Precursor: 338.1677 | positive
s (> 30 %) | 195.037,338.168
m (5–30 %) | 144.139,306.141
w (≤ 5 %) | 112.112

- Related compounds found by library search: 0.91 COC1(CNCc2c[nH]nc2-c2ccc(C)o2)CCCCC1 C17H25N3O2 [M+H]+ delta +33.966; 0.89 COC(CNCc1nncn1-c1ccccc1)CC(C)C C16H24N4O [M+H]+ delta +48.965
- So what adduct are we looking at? [M+H]+
- Provide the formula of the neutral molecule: C17H21F2N3O2
- MS2 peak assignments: 306.141 C16H18F2N3O+; 195.037 C9H5F2N2O+; 144.139 C8H18NO+; 112.112 C7H14N+
- What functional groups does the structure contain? amide; methoxy; benzene ring; piperidine; imidazole
- SMILES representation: COC1CCN(C(=O)c2ccc3[nH]c(C(F)F)nc3c2)CC1(C)C
- Instrument: Bruker timsTOF Pro 2
- Which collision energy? 20 eV
- CCS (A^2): 180.8
